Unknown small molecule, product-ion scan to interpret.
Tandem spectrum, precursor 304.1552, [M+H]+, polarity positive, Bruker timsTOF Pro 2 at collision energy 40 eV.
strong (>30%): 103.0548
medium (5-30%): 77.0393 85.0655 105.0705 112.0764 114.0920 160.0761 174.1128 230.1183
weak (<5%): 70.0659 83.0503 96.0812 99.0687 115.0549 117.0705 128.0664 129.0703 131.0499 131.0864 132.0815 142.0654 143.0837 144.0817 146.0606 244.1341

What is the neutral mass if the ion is [M+H]+? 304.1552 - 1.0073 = 303.1479 Da.
23 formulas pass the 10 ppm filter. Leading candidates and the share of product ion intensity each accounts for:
C17H21NO4 +2.9 ppm, 94%
C15H18FN5O -5.3 ppm, 90%
C10H18FN7O3 +7.9 ppm, 85%
Scoring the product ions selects C17H21NO4 (mass error +2.9 ppm, RDBE 8).
Breaking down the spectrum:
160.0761 C10H10NO+, loss of C7H12O3
114.0920 C6H12NO+, loss of C11H10O3
112.0764 C6H10NO+, loss of C11H12O3
105.0705 C8H9+, loss of C9H13NO4
103.0548 C8H7+, loss of C9H15NO4
Likely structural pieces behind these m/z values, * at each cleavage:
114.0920 *CN(*)CC1CCCO1
112.0764 *CN(*)CC1CCCO1
105.0705 *C1Cc2ccccc21
103.0548 *C1Cc2ccccc21
The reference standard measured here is 3-(1-{bicyclo[4.2.0]octa-1,3,5-trien-7-yl}-N-[(oxolan-2-yl)methyl]formamido)propanoic acid, C17H21NO4, O=C(O)CCN(CC1CCCO1)C(=O)C1Cc2ccccc21.
